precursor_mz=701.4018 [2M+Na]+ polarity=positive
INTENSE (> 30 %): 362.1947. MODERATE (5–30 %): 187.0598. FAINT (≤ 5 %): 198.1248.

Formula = C19H25N5O
Precursor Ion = C38H50N10NaO2+
Fragments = 362.1947 C19H25N5NaO+; 187.0598 C7H8N4NaO+
Groups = urea; benzene ring
Smiles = CC1(CNC(=O)NC2CCCn3ncnc32)CCCc2ccccc21
Instrument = Bruker timsTOF Pro 2
Collision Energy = 60 eV
Ccs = 262.9
